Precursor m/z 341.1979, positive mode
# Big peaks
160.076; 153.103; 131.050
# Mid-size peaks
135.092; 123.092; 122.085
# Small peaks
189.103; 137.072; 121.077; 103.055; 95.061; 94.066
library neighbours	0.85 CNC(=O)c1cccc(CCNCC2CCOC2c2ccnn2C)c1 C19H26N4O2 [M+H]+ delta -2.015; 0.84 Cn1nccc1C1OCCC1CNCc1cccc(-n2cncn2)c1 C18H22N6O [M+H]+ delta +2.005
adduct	[M+H]+
neutral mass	340.1899
formula	C19H24N4O2
fragments	160.076 C10H10NO+; 153.103 C8H13N2O+; 131.050 C9H7O+; 123.092 C7H11N2+; 122.085 C7H10N2+
rdbe	10
smiles	Cn1nccc1C1OCCC1CNCc1ccc2c(c1)C(=O)NCC2
instrument	Bruker timsTOF Pro 2
collision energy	40 eV
ccs	176.1
